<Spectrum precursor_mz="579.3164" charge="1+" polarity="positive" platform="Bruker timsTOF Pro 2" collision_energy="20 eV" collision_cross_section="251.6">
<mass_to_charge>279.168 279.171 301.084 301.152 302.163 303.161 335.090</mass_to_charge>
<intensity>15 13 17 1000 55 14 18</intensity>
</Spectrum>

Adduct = [2M+Na]+
Formula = C15H22N2O3
